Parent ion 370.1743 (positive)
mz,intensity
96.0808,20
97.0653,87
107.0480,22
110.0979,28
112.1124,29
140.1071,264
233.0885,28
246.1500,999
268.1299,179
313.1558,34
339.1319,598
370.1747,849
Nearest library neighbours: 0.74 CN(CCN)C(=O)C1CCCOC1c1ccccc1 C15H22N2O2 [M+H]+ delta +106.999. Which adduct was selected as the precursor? [M+Na]+. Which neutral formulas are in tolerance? C18H25N3O4 (+1.7 ppm), C17H28F2NO2P (+7.2 ppm), C14H21N9O2 (+9.4 ppm); 35 CHNOPSFCl formulas within 10 ppm. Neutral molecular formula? C18H25N3O4. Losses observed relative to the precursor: CH5N (methylamine) to 339.1319. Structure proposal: CNC(=O)NC(=O)C(C)N1Cc2ccccc2OC2(CCOCC2)C1. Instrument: Bruker timsTOF Pro 2. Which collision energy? stepped 20/40/60 eV. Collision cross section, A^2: 189.3.
